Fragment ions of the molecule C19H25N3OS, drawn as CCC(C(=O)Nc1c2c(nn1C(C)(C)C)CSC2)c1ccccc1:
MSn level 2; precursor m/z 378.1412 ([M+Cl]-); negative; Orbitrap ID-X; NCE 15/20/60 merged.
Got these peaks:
<mz>342.1644 140.0280 286.1010 166.0072</mz>
<ab>100 23 5 3</ab>
<annotation>"C19H24N3OS-" "" "" ""</annotation>
